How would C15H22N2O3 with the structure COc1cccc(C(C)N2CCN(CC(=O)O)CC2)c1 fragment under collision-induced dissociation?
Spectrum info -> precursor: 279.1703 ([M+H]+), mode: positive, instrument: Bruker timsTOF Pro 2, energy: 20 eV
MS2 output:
S > 30 % | 135.081 145.098
M 5–30 % | 99.092 279.170
W ≤ 5 % | 105.070 143.082
